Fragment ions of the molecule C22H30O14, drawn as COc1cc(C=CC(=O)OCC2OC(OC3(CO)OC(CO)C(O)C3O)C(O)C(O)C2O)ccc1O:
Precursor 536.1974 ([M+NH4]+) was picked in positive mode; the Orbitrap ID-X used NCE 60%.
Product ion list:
above 30% of base peak:
145.028 [C9H5O2+] / 177.055 [C10H9O3+]
5-30%:
85.028 [C4H5O2+] / 117.033 [C8H5O+] / 149.060 [C9H9O2+]
below 5%:
69.033 [C4H5O+] / 81.033 [C5H5O+] / 89.038 [C7H5+]
